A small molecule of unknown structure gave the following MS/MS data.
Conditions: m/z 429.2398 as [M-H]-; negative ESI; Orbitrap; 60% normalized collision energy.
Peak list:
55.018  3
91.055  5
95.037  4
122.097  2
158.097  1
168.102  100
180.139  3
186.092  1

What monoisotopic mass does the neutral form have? 430.2468
Annotated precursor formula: C24H33N2O5-
Assigned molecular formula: C24H34N2O5
What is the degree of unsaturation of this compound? 9
Structure, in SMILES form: CCOC(=O)C(CCc1ccccc1)NC(C)C(=O)N1C(C(=O)O)CC2CCCCC21
What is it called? trandolapril
